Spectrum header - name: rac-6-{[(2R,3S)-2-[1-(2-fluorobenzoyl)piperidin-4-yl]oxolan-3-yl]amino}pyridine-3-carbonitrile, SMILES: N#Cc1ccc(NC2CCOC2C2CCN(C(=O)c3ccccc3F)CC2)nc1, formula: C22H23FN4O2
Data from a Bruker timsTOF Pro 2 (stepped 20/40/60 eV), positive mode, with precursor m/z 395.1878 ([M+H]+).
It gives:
S, over 30% at m/z 123.025, 395.189.
M, 5 to 30% at m/z 95.030, 146.072, 158.072.
W, up to 5% at m/z 75.024, 91.055, 276.140.
